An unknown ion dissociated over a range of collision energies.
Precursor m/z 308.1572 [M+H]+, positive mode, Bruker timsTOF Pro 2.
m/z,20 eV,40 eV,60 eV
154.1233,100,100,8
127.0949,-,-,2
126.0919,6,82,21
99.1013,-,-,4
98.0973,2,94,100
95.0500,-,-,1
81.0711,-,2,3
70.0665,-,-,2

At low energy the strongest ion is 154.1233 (C9H16NO+), but at high energy 98.0973 (C6H12N+) outgrows it.
- Assign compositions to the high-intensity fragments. 154.1233 C9H16NO+, 126.0919 C7H12NO+, 98.0973 C6H12N+
- Neutral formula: C16H19F2N3O
- What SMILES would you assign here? N#Cc1cc(F)c(NCCCN2CCCCCC2=O)c(F)c1
